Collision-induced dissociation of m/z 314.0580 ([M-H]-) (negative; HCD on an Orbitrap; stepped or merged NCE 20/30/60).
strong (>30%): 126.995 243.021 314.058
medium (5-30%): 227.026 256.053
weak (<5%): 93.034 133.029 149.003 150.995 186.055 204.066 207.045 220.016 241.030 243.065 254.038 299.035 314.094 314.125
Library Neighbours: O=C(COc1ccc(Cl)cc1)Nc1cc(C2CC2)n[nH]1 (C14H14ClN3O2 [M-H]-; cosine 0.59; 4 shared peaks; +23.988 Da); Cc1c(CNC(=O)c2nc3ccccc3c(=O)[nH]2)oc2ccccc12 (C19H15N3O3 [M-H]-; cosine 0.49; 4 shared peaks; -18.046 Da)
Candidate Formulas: C12H15Cl2N5O (-0.3 ppm), C17H14ClNO3 (-3.0 ppm), C10H19ClFN3OS2 (+3.4 ppm); 32 CHNOPSFCl formulas within 5 ppm
Formula: C17H14ClNO3
Fragments: 299.035 C16H10ClNO3-; 256.053 C15H11ClNO-; 243.021 C14H8ClO2-; 227.026 C14H8ClO-; 126.995 C6H4ClO-
Neutral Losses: CH3 (a methyl radical) to 299.035
Groups: lactam; benzene ring; aryl chloride
Smiles: CN1CC(O)=C(c2ccccc2Oc2ccc(Cl)cc2)C1=O
